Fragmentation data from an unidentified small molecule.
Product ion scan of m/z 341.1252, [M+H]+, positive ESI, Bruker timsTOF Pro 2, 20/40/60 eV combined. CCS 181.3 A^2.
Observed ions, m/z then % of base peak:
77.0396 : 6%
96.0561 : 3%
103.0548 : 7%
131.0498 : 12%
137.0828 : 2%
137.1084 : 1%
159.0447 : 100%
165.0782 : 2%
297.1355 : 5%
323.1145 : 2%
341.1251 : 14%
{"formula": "C17H16N4O4", "smiles": "Cc1cccc2c(C(=O)N3Cc4nnc(C)n4CC3C(=O)O)coc12"}
